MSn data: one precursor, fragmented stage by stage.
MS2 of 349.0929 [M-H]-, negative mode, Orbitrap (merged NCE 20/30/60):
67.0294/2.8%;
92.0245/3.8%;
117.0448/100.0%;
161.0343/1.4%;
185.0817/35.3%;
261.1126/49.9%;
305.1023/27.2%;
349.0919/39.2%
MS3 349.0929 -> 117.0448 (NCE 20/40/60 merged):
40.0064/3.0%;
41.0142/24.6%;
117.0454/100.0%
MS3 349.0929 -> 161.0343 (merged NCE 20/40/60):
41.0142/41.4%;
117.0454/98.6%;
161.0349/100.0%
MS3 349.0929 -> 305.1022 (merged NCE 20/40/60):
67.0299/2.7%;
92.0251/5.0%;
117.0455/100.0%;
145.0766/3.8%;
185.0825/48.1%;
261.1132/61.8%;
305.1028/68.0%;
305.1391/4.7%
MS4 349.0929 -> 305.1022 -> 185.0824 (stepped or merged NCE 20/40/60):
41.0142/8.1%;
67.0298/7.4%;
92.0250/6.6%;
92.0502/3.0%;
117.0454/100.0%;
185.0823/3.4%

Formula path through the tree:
C18H13N4O4- -(CO2)-> C17H13N4O2- -(C7H4O2)-> C10H9N4-
From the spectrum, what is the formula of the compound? C18H14N4O4
Output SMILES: O=C(O)c1cccc(Nc2ccnc(Nc3cccc(C(=O)O)c3)n2)c1
